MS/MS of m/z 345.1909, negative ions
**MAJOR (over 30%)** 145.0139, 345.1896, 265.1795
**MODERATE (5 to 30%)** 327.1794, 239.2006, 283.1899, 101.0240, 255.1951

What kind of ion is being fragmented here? [M-H]-. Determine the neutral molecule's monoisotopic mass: 346.1992. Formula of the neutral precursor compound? C17H30O7. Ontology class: Organic acids and derivatives > Carboxylic acids and derivatives > Tricarboxylic acids and derivatives. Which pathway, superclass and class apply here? Fatty acids / Fatty Acids and Conjugates. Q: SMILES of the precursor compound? CCCCCCCCCCC(C(=O)O)C(O)(CCC(=O)O)C(=O)O. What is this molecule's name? (3S,4S)-3-hydroxytetradecane-1,3,4-tricarboxylic acid. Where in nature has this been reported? Artemisia granatensis. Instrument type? Orbitrap ID-X. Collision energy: NCE 20%.
